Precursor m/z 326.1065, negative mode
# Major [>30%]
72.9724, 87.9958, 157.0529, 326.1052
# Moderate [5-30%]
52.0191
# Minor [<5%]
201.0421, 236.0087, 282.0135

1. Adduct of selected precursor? [M-H]-
2. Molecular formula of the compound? C18H18ClN3O
3. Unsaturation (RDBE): 11
4. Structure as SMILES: CCCc1nn(C)c(C(=O)Nc2ccc3ccccc3c2)c1Cl
5. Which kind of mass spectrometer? Orbitrap ID-X, MSn scans merged into one pseudo-MS2
6. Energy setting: stepped or merged NCE 20/30/40/60
